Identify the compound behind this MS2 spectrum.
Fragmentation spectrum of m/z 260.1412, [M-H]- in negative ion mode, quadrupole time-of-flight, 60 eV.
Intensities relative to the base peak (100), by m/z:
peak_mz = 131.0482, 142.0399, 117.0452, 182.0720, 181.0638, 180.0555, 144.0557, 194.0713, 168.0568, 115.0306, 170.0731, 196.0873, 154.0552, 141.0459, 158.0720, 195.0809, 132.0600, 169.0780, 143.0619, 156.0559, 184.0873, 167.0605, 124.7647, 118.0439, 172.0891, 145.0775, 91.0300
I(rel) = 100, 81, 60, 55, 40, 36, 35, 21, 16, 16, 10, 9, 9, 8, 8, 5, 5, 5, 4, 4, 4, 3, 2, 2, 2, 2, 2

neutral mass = 261.1477
precursor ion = C14H18N3O2-
fragments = 182.0720 C11H8N3-; 180.0555 C11H6N3-; 144.0557 C8H6N3-; 142.0399 C8H4N3-; 117.0452 C7H5N2-
formula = C14H19N3O2
rdbe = 7
groups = methoxy; aniline nitrogen; benzene ring; pyrrolidine; imidazole
smiles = COCC1CC(OC)CN1c1nc2ccccc2[nH]1
